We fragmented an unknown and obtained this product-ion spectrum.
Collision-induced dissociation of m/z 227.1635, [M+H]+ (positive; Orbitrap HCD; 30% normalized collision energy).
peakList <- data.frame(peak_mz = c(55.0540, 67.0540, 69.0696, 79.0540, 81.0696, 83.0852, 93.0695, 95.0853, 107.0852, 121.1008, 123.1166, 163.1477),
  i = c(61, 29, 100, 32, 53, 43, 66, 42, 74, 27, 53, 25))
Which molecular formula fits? C13H22O3. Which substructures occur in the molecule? lactone, alcohol. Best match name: (2S)-2-[(6S)-7-hydroxy-6-methyloctyl]-2H-furan-5-one. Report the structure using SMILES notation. CC(O)C(C)CCCCCC1C=CC(=O)O1. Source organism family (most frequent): Streptomycetaceae.
